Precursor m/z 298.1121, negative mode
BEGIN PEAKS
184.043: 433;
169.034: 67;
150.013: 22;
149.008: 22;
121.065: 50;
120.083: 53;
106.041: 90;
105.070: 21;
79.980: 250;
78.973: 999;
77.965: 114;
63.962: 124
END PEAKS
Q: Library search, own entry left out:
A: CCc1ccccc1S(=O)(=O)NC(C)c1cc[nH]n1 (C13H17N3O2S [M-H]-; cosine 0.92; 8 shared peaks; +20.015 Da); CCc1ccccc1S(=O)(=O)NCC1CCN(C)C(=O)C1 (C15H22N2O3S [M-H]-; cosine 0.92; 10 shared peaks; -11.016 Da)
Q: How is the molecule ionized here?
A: [M-H]-
Q: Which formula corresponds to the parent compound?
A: C14H21NO4S
Q: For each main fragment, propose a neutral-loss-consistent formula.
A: 184.043 C8H10NO2S-; 79.980 H2NO2S-; 78.973 HNO2S-
Q: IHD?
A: 5
Q: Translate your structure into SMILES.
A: CCc1ccccc1S(=O)(=O)NC(CC(C)C)C(=O)O
Q: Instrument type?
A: Bruker timsTOF Pro 2
Q: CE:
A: 60 eV
Q: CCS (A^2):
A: 178.0
